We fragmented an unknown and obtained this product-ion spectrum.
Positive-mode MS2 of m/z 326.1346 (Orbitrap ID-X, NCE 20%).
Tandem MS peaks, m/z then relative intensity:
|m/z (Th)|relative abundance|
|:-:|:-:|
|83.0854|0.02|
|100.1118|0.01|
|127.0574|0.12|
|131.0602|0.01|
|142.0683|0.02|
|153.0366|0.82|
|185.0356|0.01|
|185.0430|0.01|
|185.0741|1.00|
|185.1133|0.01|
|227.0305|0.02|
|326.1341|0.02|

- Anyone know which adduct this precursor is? [M+H]+
- Empirical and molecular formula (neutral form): C15H23N3OS2
- Annotated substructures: amide, thiophene
- Give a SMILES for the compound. CCc1c(C(=O)NNC(=S)NC2CCCCC2)csc1C
